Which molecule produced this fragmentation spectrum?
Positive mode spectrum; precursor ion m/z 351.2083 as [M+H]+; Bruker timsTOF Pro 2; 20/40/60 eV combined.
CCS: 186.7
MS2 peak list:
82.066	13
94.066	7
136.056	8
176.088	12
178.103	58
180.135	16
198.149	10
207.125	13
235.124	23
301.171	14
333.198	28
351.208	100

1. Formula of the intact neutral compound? C19H27FN2O3
2. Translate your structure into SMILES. COCC1(O)CCN(C2CCCN(c3cc(C)ccc3F)C2=O)CC1
